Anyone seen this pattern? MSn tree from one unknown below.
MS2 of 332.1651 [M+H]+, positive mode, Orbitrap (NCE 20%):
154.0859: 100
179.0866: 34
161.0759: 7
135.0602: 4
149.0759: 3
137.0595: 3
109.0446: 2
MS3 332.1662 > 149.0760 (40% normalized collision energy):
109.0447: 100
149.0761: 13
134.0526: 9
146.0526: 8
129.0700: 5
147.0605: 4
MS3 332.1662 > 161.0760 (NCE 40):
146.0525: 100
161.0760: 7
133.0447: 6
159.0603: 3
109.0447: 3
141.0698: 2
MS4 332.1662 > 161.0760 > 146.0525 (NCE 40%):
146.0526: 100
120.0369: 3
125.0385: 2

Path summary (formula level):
C19H23FNO3+ -(C9H13NO3)-> C10H10F+
C19H23FNO3+ -(C8H13NO3)-> C11H10F+ -(CH3)-> C10H7F+
Q: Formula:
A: C19H22FNO3
Q: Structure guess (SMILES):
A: CC(C)c1ccoc1C(=O)NC1(c2cccc(F)c2)CCOCC1
Q: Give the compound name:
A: N-[4-(3-fluorophenyl)oxan-4-yl]-3-(propan-2-yl)furan-2-carboxamide
